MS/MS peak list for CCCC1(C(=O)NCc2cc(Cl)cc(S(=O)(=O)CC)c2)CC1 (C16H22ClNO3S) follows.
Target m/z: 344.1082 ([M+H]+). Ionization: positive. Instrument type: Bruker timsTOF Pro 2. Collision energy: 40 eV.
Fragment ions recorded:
m/z 89.0390 | 0.03; 124.0079 | 0.07; 125.0152 | 0.31; 141.0105 | 0.08; 142.9719 | 0.03; 188.9773 | 0.34; 217.0088 | 1.00.
Collision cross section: 186.6
